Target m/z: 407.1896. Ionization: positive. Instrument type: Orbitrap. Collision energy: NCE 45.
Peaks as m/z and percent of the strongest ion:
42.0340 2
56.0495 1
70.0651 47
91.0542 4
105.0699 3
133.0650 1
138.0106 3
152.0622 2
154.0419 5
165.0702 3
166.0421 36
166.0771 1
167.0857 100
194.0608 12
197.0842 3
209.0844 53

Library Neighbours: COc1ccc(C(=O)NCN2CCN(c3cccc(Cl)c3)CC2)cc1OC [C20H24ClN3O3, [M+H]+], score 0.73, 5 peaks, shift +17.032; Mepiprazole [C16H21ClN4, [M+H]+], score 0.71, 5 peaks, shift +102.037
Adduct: [M+H]+
Neutral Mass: 406.1812
Formula: C25H27ClN2O
Fragments: 209.0844 C11H14ClN2+, 167.0857 C13H11+, 166.0421 C9H9ClN+, 165.0702 C13H9+, 154.0419 C8H9ClN+, 91.0542 C7H7+, 70.0651 C4H8N+
Class: Benzenoids > Benzene and substituted derivatives > Diphenylmethanes
Smiles: c1c(Cl)cccc1N1CCN(CC(O)C(c2ccccc2)c2ccccc2)CC1
